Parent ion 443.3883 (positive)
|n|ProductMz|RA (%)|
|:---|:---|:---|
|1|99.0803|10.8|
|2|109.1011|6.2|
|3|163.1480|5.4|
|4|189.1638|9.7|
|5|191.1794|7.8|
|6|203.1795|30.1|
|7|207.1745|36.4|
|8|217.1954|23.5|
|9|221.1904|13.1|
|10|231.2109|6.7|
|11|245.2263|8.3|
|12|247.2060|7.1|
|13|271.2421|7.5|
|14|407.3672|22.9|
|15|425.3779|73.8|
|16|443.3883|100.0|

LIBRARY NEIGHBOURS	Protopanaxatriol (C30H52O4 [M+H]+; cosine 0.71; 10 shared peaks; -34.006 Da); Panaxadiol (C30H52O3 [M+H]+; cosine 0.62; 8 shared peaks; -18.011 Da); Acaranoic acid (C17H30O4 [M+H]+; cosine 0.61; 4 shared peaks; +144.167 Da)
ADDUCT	[M+H-H2O]+
NEUTRAL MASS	460.3916
FORMULA	C30H52O3
FRAGMENTS	425.3779 C30H49O+, 407.3672 C30H47+, 221.1904 C15H25O+, 217.1954 C16H25+, 207.1745 C14H23O+, 203.1795 C15H23+, 189.1638 C14H21+, 99.0803 C6H11O+
CLASS	Prenol lipids / Triterpenoids
NP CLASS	Terpenoids > Triterpenoids > Dammarane and Protostane triterpenoids
SMILES	CC(C)=CCCC(C)(O)C1CCC2(C)C1C(O)CC1C3(C)CCC(O)C(C)(C)C3CCC12C
NAME	Protopanaxadiol
REPORTED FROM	Betula pendula, Betula platyphylla and 10 more
INSTRUMENT	Orbitrap ID-X
COLLISION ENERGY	20% (normalized)
